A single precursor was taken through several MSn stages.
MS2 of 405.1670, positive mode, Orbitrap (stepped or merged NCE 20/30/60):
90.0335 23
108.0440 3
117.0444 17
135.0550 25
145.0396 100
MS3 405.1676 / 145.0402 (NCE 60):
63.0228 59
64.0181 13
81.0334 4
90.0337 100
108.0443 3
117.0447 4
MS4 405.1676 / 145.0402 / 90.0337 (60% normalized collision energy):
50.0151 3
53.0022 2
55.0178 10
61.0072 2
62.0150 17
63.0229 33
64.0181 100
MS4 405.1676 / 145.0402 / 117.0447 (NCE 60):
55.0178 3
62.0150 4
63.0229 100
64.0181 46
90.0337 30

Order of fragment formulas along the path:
C21H21N6O3+, minus C13H16N4O2 gives C8H5N2O+, minus C2HNO gives C6H4N+
C21H21N6O3+, minus C13H16N4O2 gives C8H5N2O+, minus CO gives C7H5N2+
In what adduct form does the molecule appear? [M+H]+
Proposed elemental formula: C21H20N6O3
Suggested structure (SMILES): C(=O)(c1cccc(-n2cnnn2)c1)N1CC(CC2COCC(=O)N2)c2ccccc21
